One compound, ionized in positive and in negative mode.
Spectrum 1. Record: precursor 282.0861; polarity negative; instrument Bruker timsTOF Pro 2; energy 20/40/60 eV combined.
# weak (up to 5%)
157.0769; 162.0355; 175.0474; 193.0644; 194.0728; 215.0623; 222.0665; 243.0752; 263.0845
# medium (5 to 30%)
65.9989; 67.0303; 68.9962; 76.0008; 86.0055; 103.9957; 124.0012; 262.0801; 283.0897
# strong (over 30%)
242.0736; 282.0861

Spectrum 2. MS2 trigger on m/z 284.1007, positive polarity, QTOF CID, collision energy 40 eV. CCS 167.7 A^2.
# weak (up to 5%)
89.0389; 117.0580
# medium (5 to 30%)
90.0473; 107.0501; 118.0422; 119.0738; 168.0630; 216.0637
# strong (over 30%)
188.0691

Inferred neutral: 283.0934 from 282.0861 as [M-H]-; 283.0934 from 284.1007 as [M+H]+
Elemental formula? C13H12F3N3O. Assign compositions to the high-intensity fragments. from the [M+H]+ precursor, 216.0637 C10H9F3NO+, 188.0691 C9H9F3N+, 107.0501 C7H7O+. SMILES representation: O=C(NCC(F)(F)F)c1ccc(Cn2cccn2)cc1.
